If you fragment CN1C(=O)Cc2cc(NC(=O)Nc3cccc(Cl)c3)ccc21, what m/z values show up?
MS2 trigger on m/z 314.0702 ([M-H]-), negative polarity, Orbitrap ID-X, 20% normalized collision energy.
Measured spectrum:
126.0108	596
161.0712	247
187.0502	999
